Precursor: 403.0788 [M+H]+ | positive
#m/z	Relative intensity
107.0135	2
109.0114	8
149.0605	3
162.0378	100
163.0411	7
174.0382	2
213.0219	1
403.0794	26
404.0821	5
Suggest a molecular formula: C19H18N2O4S2. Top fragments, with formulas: 162.0378 C9H8NS+. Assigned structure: O=S(=O)(c1ccc2c(c1)OCCCO2)N1CC(c2nc3ccccc3s2)C1. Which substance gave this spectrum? 2-[1-(3,4-dihydro-2H-1,5-benzodioxepine-7-sulfonyl)azetidin-3-yl]-1,3-benzothiazole. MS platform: Bruker timsTOF Pro 2. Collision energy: 20/40/60 eV combined. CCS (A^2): 194.9.
